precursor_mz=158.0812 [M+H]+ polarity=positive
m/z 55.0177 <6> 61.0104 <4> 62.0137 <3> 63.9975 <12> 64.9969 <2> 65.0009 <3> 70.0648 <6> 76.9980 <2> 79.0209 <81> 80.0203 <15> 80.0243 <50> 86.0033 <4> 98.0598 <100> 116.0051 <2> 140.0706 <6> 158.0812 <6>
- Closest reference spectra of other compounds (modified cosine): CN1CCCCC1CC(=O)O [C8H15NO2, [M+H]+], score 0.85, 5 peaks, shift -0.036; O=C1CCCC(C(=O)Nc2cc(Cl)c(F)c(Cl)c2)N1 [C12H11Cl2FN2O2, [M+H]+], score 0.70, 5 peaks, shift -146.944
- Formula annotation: C7H11NO3
- What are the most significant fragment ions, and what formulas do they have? 140.0706 C7H10NO2+; 98.0598 C5H8NO+; 55.0177 C3H3O+
- Molecular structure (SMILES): C1CCC(CC(=O)O)NC1=O
- Instrument: Orbitrap ID-X
- Collision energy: 30% (normalized)
